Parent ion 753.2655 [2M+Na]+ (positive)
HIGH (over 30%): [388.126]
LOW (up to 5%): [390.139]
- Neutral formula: C20H19N3O4
- Which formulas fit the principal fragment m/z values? 388.126 C20H19N3NaO4+
- Instrument: Bruker timsTOF Pro 2
- CE: 40 eV
- CCS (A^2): 259.5
